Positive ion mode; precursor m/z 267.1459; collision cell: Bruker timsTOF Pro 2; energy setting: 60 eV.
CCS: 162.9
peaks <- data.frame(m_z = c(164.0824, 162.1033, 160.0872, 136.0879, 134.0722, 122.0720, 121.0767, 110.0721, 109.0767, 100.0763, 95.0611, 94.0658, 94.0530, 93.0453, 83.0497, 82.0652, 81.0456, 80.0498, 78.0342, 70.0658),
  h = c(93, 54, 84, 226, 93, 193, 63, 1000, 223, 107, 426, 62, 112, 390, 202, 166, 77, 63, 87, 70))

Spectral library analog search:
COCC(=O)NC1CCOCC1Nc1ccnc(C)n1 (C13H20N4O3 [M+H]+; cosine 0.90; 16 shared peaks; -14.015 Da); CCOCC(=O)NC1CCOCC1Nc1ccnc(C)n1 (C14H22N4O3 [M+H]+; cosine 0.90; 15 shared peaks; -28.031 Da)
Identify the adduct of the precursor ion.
[M+H]+
What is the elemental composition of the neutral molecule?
C12H18N4O3
Resolved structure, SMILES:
n1c(NC2COCCC2NC(=O)CO)ccnc1C
Name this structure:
2-hydroxy-N-[(3S,4S)-3-[(2-methylpyrimidin-4-yl)amino]oxan-4-yl]acetamide
